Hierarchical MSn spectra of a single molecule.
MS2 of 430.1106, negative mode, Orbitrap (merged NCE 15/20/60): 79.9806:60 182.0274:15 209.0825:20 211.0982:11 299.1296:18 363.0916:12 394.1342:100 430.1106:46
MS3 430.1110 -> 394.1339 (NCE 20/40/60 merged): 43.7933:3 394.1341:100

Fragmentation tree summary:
C20H21ClN5O2S- -(ClH)-> C20H20N5O2S-
{"adduct": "[M+Cl]-", "formula": "C20H21N5O2S", "smiles": "CC(Nc1nc(-c2cccnc2)nc2c1CCC2)c1cccc(S(N)(=O)=O)c1"}
